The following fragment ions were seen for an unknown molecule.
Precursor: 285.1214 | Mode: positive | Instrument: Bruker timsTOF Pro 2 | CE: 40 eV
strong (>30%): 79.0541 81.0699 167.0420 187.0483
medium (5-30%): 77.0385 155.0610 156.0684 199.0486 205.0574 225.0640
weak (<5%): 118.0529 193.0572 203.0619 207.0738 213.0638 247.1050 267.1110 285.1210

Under [M+H]+, neutral M equals 285.1214 - 1.0073 = 284.1141 Da.
The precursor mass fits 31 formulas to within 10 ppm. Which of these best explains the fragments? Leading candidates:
C14H15F3N2O +1.7 ppm, 92%
C12H20N4S2 +4.2 ppm, 86%
C7H12F4N8 +7.1 ppm, 77%
The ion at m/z 267.1110 discriminates the candidates: C14H15F3N2O gives C14H14F3N2+, while C12H20N4S2 offers no subformula.
Of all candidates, C14H15F3N2O explains the product ions best (+1.7 ppm, RDBE 7).
Given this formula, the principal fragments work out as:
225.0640 C11H8F3N2+, loss of C3H8O
205.0574 C11H7F2N2+, loss of C3H9FO
199.0486 C9H6F3N2+, loss of C5H10O
187.0483 C8H6F3N2+, loss of C6H10O
167.0420 C8H5F2N2+, loss of C6H11FO
81.0699 C6H9+, loss of C8H7F3N2O
79.0541 C6H7+, loss of C8H9F3N2O
Answer: C14H15F3N2O, N#Cc1ccc(NC2CCCC(O)C2)cc1C(F)(F)F
The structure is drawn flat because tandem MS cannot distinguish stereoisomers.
